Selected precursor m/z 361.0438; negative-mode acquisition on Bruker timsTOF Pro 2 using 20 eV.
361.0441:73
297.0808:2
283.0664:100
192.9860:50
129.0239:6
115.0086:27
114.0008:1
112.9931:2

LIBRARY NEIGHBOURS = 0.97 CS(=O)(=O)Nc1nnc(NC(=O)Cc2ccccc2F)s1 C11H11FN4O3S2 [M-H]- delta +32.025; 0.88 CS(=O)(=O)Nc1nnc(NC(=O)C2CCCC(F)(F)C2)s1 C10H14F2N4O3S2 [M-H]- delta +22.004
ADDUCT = [M-H]-
CANDIDATE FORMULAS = C15H14N4O3S2 (+1.0 ppm), C8H20ClN6O2PS2 (-1.3 ppm), C14H19ClN2O3S2 (-4.1 ppm); 161 CHNOPSFCl formulas within 10 ppm
FORMULA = C15H14N4O3S2
FRAGMENTS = 283.0664 C14H11N4OS-; 192.9860 C3H5N4O2S2-; 129.0239 C3H5N4S-; 115.0086 C2H3N4S-
GROUPS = amide, sulfonamide, benzene ring
SMILES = CS(=O)(=O)Nc1nnc(NC(=O)Cc2ccc3ccccc3c2)s1
NAME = N-(5-methanesulfonamido-1,3,4-thiadiazol-2-yl)-2-(naphthalen-2-yl)acetamide
